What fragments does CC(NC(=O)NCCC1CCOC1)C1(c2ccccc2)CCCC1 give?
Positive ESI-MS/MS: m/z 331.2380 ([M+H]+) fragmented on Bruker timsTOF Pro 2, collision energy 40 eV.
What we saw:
69.0699   5; 81.0699   8; 91.0545   20; 98.0967   16; 99.0808   21; 105.0703   16; 116.1075   100; 117.0700   4
